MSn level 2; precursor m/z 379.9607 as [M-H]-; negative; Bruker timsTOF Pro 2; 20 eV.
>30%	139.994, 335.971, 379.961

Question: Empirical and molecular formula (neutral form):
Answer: C15H12BrNO4S
Question: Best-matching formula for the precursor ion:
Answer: C15H11BrNO4S-
Question: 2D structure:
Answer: O=C(O)c1ccc(S(=O)(=O)N2CCc3cc(Br)ccc32)cc1
